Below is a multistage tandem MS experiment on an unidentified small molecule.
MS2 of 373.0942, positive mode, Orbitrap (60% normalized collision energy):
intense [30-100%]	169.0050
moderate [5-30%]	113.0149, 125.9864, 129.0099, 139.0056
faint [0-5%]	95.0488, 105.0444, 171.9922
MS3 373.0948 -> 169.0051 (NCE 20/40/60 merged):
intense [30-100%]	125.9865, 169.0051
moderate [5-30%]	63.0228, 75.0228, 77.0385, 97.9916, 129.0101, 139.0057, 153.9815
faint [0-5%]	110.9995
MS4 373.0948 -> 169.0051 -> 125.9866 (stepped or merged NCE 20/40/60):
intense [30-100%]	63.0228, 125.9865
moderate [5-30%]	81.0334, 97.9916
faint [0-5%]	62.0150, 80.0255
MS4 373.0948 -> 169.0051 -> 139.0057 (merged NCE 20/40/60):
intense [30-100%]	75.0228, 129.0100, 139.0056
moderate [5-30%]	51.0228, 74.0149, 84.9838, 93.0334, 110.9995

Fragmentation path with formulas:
C19H18ClN2O4+ -(C11H12N2O2)-> C8H6ClO2+ -(C2H3O)-> C6H3ClO+
1. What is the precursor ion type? [M+H]+
2. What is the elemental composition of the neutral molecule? C19H17ClN2O4
3. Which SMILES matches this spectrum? COc1cccc(-c2cc(CNC(=O)c3cc(Cl)ccc3OC)no2)c1
